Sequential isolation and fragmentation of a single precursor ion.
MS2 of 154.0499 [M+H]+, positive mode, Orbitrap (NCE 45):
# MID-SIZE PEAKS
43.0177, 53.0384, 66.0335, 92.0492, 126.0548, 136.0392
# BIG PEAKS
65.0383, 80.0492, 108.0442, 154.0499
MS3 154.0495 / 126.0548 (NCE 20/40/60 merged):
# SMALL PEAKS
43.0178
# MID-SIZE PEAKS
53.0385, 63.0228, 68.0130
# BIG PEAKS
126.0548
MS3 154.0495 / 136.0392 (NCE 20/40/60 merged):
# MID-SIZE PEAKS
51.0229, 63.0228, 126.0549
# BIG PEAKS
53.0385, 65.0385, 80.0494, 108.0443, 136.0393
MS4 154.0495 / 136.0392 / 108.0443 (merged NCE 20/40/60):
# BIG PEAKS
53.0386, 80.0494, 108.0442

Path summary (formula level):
C7H8NO3+, minus CO gives C6H8NO2+
C7H8NO3+, minus H2O gives C7H6NO2+, minus CO gives C6H6NO+
- So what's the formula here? C7H7NO3
- Molecular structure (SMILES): Cc1cc(=O)[nH]cc1C(=O)O
- Name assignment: 4-methyl-6-oxo-1,6-dihydropyridine-3-carboxylic acid
